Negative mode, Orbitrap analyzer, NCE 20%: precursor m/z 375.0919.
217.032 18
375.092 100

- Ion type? [M-H]-
- Formulas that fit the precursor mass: C14H23F3O4S2 (+0.5 ppm), C20H16N4O2S (-0.6 ppm), C10H25N4O5PS2 (-3.2 ppm); 71 CHNOPSFCl formulas within 5 ppm
- What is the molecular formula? C20H16N4O2S
- Precursor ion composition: C20H15N4O2S-
- What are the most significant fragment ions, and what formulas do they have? 217.032 C12H9O2S-
- Compound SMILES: O=S(=O)(Nc1cc(-c2cccnc2)[nH]n1)c1cccc(-c2ccccc2)c1
